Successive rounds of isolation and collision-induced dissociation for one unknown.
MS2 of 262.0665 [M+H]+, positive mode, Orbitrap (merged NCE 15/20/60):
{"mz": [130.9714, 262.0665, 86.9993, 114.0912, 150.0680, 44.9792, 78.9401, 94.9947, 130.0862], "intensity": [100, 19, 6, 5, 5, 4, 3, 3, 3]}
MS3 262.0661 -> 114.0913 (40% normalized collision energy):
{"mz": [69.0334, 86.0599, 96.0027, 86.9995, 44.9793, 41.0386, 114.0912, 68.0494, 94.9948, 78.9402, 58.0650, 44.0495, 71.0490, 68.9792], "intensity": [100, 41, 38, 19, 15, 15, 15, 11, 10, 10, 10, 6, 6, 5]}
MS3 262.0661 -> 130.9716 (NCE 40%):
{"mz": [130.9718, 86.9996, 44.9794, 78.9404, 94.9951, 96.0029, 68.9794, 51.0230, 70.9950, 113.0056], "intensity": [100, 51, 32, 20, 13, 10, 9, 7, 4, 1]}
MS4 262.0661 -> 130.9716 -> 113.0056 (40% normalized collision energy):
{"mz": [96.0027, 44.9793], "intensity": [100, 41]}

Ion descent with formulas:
C11H17ClNO2S+ -(C5H5ClOS)-> C6H12NO+
C11H17ClNO2S+ -(C6H13NO2)-> C5H4ClS+
1. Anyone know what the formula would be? C11H16ClNO2S
2. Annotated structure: CCN(CCCC(=O)O)Cc1ccc(Cl)s1
